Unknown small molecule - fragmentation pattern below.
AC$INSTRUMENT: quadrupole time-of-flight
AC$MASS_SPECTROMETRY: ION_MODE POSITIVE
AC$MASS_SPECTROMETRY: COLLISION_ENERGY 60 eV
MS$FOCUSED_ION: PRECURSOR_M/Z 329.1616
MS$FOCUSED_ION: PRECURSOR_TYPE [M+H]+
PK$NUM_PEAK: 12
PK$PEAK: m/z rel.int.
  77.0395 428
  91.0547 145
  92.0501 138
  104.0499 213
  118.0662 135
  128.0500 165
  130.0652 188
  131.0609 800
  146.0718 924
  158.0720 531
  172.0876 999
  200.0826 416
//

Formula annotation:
C17H20N4O3
Annotation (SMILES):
c1ccccc1-n1cnnc1CCC(=O)N1CCC(C)(C(=O)O)C1
